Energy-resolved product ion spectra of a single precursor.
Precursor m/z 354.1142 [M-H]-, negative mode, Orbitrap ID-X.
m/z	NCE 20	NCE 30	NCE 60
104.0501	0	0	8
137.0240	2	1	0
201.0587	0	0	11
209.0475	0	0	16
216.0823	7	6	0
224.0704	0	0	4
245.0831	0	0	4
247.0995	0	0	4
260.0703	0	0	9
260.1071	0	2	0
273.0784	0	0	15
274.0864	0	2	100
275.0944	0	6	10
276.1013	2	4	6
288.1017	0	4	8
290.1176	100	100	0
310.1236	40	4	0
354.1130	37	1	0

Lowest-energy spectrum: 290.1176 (C19H16NO2-) on top. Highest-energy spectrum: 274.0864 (C18H12NO2-) on top.
FRAGMENTS	310.1236 C19H17FNO2-, 290.1176 C19H16NO2-, 275.0944 C18H13NO2-, 274.0864 C18H12NO2-, 273.0784 C18H11NO2-, 209.0475 C13H7NO2-
FORMULA	C20H18FNO4
CLASS	Benzenoids > Benzene and substituted derivatives > Biphenyls and derivatives
SMILES	COc1cccc(-c2ccc(NC(=O)C3=C(C(=O)O)CCC3)c(F)c2)c1
NAME	Vidofludimus
